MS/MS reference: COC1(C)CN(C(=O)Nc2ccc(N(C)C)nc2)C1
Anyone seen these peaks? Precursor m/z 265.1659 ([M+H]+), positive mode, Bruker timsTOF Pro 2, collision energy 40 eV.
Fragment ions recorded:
120.0325:5[C6H4N2O+] 121.0401:38[C6H5N2O+] 148.0509:5[C7H6N3O+] 149.0588:54 162.0666:11[C8H8N3O+] 164.0824:100[C8H10N3O+]
Ion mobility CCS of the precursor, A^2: 167.7
